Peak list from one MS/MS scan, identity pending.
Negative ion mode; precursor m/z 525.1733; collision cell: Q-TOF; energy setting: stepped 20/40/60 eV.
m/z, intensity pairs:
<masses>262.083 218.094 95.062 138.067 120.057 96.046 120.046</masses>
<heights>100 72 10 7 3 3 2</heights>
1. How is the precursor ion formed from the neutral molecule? [2M-H]-
2. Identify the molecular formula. C12H13N3O4
3. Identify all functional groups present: carboxylic acid, amide, furan, pyrazole
4. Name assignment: 5-{[(5-ethyl-1H-pyrazol-3-yl)formamido]methyl}furan-2-carboxylic acid
5. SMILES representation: CCc1cc(C(=O)NCc2ccc(C(=O)O)o2)n[nH]1
